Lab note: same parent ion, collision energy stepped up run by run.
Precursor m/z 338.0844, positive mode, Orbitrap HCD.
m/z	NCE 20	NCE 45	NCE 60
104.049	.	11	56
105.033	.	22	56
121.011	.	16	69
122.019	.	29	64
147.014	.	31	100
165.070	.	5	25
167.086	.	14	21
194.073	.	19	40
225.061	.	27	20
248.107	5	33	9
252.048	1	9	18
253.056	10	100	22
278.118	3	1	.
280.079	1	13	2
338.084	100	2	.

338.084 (C19H16NO3S+) is most intense at low collision energy but is overtaken by 147.014 (C8H5NS+) at high collision energy.
Q: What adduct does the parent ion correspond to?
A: [M+H]+
Q: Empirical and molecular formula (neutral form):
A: C19H15NO3S
Q: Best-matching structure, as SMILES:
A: O=C1OCCC1Sc1nc(-c2ccccc2)c(-c2ccccc2)o1
